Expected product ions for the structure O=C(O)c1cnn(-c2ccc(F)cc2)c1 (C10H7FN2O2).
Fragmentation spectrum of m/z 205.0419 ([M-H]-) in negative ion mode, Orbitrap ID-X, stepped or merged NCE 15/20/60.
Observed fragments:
strong at m/z 110.0406	161.0517 [C9H6FN2-].
medium at m/z 114.0344	134.0409	205.0413 [C10H6FN2O2-].
weak at m/z 50.0032 [C3N-]	90.0344	95.0297 [C6H4F-].
